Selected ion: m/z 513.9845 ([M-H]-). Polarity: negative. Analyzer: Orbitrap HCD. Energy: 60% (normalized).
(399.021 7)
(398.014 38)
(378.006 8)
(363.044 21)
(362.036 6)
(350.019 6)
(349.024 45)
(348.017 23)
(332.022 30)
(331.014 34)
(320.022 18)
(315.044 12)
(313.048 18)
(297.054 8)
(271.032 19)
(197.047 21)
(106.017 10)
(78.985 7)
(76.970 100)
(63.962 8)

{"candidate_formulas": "C15H4F3N7O11 (-0.6 ppm), C20H13Cl2F2N3O5S (-0.6 ppm), C17H16Cl2N7O2PS2 (-0.7 ppm), C14H17Cl2FN7O3PS2 (-3.0 ppm); 264 CHNOPSFCl formulas within 5 ppm", "formula": "C20H13Cl2F2N3O5S", "precursor_ion": "C20H12Cl2F2N3O5S-", "fragments": "399.021 C19H12ClN2O4S-, 78.985 CH3O2S-, 76.970 CHO2S-, 63.962 O2S-", "rdbe": "14", "class": "Benzofurans / Dibenzofurans", "groups": "amide, aniline nitrogen, sulfonamide, benzene ring, pyridine, furan, aryl chloride", "smiles": "CS(=O)(=O)Nc1ccc2oc3c(OC(F)F)ccc(C(=O)Nc4c(Cl)cncc4Cl)c3c2c1", "name": "Oglemilast"}
